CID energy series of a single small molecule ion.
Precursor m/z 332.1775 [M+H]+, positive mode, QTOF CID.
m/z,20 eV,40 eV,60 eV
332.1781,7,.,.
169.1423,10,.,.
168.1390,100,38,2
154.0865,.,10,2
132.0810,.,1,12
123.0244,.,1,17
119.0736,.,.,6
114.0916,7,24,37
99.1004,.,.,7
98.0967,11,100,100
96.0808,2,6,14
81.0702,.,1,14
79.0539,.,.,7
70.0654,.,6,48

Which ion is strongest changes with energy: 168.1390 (C10H18NO+) at the low end, 98.0967 (C6H12N+) at the high end.
Q: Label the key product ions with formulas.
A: 168.1390 C10H18NO+; 114.0916 C6H12NO+; 98.0967 C6H12N+; 96.0808 C6H10N+; 81.0702 C6H9+; 70.0654 C4H8N+
Q: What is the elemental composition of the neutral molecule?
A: C18H22FN3O2
Q: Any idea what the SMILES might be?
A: Fc1ccc(-c2nnc(CN3CCC(OCC4CC4)CC3)o2)cc1
